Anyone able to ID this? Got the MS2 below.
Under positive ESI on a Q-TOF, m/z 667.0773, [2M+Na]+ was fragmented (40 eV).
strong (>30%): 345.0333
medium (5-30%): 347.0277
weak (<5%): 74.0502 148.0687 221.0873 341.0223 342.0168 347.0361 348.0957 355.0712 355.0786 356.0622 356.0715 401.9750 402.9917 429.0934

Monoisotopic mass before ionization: 322.0446. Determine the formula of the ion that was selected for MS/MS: C28H28N4NaO6S4+. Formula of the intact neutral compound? C14H14N2O3S2. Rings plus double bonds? 9. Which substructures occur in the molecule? carboxylic acid, amide, piperidine, thiophene, thiazole. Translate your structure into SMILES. O=C(O)C1CCN(C(=O)c2csc(-c3cccs3)n2)CC1.
